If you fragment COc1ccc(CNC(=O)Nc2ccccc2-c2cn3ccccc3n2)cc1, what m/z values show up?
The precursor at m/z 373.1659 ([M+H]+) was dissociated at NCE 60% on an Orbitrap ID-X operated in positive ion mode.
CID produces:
• mz:236.0822 | intensity:999 | id:C14H10N3O+
• mz:210.1029 | intensity:284 | id:C13H12N3+
• mz:106.0651 | intensity:101 | id:C7H8N+
• mz:218.0717 | intensity:43 | id:C14H8N3+
• mz:121.0648 | intensity:26 | id:C8H9O+
• mz:208.0873 | intensity:23 | id:C13H10N3+
